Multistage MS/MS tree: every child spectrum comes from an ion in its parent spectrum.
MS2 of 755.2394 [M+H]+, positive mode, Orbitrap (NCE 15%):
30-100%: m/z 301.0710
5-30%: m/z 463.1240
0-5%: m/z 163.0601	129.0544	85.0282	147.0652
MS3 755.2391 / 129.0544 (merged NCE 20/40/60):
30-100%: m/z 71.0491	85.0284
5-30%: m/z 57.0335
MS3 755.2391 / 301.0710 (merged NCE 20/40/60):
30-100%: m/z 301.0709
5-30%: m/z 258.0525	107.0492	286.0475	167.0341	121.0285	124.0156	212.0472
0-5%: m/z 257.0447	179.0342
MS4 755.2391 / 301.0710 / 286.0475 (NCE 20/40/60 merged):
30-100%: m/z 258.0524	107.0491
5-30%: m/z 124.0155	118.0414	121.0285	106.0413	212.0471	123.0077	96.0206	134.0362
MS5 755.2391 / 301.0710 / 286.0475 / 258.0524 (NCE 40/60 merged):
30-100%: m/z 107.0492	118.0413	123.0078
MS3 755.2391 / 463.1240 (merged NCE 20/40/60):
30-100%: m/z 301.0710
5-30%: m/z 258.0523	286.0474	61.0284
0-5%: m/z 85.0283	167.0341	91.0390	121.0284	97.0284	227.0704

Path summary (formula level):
C34H43O19+, minus C28H34O16 gives C6H9O3+
C34H43O19+, minus C18H30O13 gives C16H13O6+, minus CH3 gives C15H10O6+, minus CO gives C14H10O5+
C34H43O19+, minus C12H20O8 gives C22H23O11+
FORMULA: C34H42O19
NP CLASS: Shikimates and Phenylpropanoids > Flavonoids > Flavonols
SMILES: c1cc(O)ccc1-c1oc2cc(OC)cc(O)c2c(=O)c1OC1OC(COC2OC(C)C(O)C(OC3OC(C)C(O)C(O)C3O)C2O)C(O)C(O)C1O
NAME: Catharticin
MAIN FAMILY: Rhamnaceae
